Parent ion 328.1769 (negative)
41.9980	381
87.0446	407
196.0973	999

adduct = [M-H]-
neutral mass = 329.1838
formula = C16H27NO6
diagnostic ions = 41.9980 = cyanate
class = Carboxylic acids and derivatives / Amino acids, peptides, and analogues
smiles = O(C(=O)NCC1(CC(=O)O)CCCCC1)C(C)OC(=O)C(C)C
name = Gabapentin enacarbil
instrument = Orbitrap ID-X
collision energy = stepped or merged NCE 15/20/60
